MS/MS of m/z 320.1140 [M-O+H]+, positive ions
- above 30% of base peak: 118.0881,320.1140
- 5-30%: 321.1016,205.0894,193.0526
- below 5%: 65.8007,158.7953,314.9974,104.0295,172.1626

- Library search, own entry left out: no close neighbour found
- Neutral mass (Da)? 335.1003
- Proposed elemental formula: C14H19F2NO4S
- Peak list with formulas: 118.0881 C5H12NO2+
- Which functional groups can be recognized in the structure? methoxy; sulfonamide; benzene ring; morpholine; aryl fluoride
- Candidate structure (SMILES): COCC1CN(S(=O)(=O)c2ccc(F)cc2F)CC(C)(C)O1
- Proper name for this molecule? 4-(2,4-difluorobenzenesulfonyl)-6-(methoxymethyl)-2,2-dimethylmorpholine
- Instrument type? Bruker timsTOF Pro 2
- Energy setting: 20 eV
- Collision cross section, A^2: 171.4
